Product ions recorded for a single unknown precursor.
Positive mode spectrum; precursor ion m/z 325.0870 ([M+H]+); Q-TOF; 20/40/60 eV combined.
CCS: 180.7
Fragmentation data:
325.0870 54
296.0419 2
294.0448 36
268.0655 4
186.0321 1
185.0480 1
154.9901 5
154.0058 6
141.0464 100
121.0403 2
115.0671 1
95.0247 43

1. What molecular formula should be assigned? C14H14ClFN4O2
2. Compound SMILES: CNC(=O)c1ccc(NC(=O)c2cnn(CCF)c2)cc1Cl
